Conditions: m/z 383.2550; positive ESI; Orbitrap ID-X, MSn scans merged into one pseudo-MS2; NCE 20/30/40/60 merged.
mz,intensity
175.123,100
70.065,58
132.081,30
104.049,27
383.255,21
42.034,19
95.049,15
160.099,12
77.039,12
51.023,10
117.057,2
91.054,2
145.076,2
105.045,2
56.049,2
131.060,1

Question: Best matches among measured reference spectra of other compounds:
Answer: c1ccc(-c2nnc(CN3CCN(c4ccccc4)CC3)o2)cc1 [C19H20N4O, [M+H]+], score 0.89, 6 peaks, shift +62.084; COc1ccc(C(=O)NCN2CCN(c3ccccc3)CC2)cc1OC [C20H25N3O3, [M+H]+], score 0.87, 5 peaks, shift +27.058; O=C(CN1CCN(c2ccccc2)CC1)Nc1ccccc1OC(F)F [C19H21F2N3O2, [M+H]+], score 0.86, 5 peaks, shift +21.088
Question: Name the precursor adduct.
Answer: [M+H]+
Question: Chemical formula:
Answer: C21H30N6O
Question: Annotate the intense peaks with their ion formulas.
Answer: 175.123 C11H15N2+, 132.081 C9H10N+, 104.049 C7H6N+, 70.065 C4H8N+, 42.034 C2H4N+
Question: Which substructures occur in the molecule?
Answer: amide; primary amine; tertiary amine; aniline nitrogen; benzene ring; piperazine; pyrrolidine
Question: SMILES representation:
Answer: c1ccccc1N1CCN(CCC(=O)N2CC(N)C(c3ccnn3C)C2)CC1
